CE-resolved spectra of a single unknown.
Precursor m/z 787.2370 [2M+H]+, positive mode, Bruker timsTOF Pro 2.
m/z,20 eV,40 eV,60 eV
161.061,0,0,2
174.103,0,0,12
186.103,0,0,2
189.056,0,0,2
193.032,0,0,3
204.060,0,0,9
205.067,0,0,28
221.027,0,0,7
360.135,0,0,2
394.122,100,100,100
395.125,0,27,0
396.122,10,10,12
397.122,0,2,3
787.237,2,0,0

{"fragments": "174.103 C10H12N3+", "formula": "C21H19N3O3S", "smiles": "COc1ccc2c(CSc3nnc(C)n3-c3ccc(C)cc3)cc(=O)oc2c1", "name": "7-methoxy-4-({[5-methyl-4-(4-methylphenyl)-4H-1,2,4-triazol-3-yl]sulfanyl}methyl)-2H-chromen-2-one"}
